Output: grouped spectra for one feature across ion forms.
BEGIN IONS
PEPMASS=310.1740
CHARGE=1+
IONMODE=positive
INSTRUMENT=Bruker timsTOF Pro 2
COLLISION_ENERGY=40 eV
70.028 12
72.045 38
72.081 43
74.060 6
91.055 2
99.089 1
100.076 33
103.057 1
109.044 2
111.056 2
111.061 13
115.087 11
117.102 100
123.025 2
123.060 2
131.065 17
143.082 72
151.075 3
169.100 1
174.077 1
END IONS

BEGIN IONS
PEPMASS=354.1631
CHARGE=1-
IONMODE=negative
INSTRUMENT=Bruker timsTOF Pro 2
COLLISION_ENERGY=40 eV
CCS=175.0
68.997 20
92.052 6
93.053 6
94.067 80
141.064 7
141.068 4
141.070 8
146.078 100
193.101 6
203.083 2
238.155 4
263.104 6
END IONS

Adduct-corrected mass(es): 309.1667 from 310.1740 as [M+H]+; 309.1649 from 354.1631 as [M+HCOO]-.
Question: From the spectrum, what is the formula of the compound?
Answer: C13H22F3N3O2
Question: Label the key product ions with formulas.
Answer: from the [M+H]+ precursor, 143.082 C6H11N2O2+; 117.102 C5H13N2O+; 100.076 C5H10NO+; 72.081 C4H10N+; 72.045 C3H6NO+
Question: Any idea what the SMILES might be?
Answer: CC(NC(=O)NC(C1CCCC1)C(F)(F)F)C(=O)N(C)C
